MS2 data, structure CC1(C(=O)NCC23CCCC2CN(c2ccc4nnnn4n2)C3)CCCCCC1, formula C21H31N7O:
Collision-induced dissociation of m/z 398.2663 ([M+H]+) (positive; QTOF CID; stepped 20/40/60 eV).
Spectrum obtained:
faint (0-5%): 110.0973 [C7H12N+],145.0774 [C9H9N2+],160.1131 [C11H14N+],174.1163 [C11H14N2+],204.1506
moderate (5-30%): 111.1177 [C8H15+],146.0853 [C9H10N2+],175.1240 [C11H15N2+],187.1242 [C12H15N2+],277.2283 [C17H29N2O+]
intense (30-100%): 342.2548,398.2675 [C21H32N7O+]
Collision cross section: 199.4
